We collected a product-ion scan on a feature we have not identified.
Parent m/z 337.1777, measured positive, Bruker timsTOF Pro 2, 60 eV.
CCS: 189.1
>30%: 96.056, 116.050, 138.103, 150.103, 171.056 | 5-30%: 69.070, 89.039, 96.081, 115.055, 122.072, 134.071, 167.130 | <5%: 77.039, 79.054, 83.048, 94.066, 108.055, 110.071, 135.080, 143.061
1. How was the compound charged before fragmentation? [M+H]+
2. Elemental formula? C18H20N6O
3. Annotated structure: O=C(NCc1nnc2n1CCCCC2)c1cc(-c2ccccc2)[nH]n1
